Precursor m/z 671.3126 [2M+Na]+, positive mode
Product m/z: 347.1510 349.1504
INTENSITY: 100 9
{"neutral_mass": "324.1620", "formula": "C15H24N4O2S", "instrument": "Bruker timsTOF Pro 2", "collision_energy": "20/40/60 eV combined", "ccs": "272.6"}
